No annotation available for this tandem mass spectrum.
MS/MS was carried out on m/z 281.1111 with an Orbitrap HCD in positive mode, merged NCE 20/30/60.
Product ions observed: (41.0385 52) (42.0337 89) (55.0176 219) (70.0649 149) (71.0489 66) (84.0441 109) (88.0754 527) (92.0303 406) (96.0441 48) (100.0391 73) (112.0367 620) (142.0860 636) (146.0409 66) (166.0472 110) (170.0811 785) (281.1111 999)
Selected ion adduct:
[M+H]+
The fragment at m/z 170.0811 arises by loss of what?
C3H4F3N
Formula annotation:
C11H15F3N2O3
Degree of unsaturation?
4
Please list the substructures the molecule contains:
amide; lactam; alcohol; trifluoromethyl
Q: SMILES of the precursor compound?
O=C1CC(C(=O)N2CC(CO)C2)CN1CC(F)(F)F
